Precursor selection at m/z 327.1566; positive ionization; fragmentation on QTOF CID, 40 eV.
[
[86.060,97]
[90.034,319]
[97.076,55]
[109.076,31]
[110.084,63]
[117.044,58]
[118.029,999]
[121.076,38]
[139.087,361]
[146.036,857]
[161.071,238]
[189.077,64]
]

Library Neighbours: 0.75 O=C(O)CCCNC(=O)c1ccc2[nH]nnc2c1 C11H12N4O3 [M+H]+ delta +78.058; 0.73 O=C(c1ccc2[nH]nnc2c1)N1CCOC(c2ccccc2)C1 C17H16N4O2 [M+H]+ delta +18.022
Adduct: [M+H]+
Formula: C16H18N6O2
Fragments: 189.077 C9H9N4O+; 161.071 C9H9N2O+; 146.036 C7H4N3O+; 139.087 C7H11N2O+; 118.029 C7H4NO+; 110.084 C6H10N2+; 90.034 C6H4N+; 86.060 C4H8NO+
Smiles: Cc1n[nH]c(C)c1C1COCCN1C(=O)c1ccc2[nH]nnc2c1
